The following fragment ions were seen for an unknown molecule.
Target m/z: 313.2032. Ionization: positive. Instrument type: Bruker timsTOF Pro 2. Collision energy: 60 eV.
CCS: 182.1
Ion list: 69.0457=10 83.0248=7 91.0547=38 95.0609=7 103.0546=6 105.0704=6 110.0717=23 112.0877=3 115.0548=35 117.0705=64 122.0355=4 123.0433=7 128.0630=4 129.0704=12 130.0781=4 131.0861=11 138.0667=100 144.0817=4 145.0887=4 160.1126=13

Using [M+H]+, the arithmetic 313.2032 - 1.0073 gives 312.1959 Da for M.
We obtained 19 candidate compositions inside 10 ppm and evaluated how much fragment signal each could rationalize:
C15H25FN4O2 -0.7 ppm, 80%
C18H24N4O +2.9 ppm, 95%
C15H28N4OS -7.9 ppm, 80%
Going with C18H24N4O here - most fragments fit it, +2.9 ppm off, RDBE 9.
MS2 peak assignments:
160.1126 C11H14N+, loss of C7H11N3O
138.0667 C6H8N3O+, loss of C12H17N
131.0861 C10H11+, loss of C8H14N4O
129.0704 C10H9+, loss of C8H16N4O
117.0705 C9H9+, loss of C9H16N4O
115.0548 C9H7+, loss of C9H18N4O
110.0717 C5H8N3+, loss of C13H17NO
91.0547 C7H7+, loss of C11H18N4O; benzyl/tropylium
69.0457 C3H5N2+, loss of C15H20N2O
The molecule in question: N-(1,3-dimethyl-1H-pyrazol-5-yl)-2,2-dimethyl-3-phenylpyrrolidine-1-carboxamide (C18H24N4O), SMILES Cc1cc(NC(=O)N2CCC(c3ccccc3)C2(C)C)n(C)n1.
